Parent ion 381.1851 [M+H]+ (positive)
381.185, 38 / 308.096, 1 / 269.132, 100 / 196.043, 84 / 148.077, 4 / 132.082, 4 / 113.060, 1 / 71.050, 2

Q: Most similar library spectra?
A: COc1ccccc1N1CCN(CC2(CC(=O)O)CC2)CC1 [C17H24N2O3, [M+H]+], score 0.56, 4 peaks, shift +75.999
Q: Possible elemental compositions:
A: C27H24O2 (+0.5 ppm), C20H24N6S (-1.3 ppm), C19H28N2O4S (+2.2 ppm), C20H21FN6O (+4.6 ppm), C21H26F2O4 (-5.5 ppm); 78 CHNOPSFCl formulas within 10 ppm
Q: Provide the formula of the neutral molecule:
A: C19H28N2O4S
Q: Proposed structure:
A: c1c(S(=O)(=O)N(CC)CC)ccc2c1CCCN2C(=O)CC1CCCO1
Q: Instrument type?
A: Bruker timsTOF Pro 2
Q: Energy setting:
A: 20 eV
Q: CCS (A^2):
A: 196.9
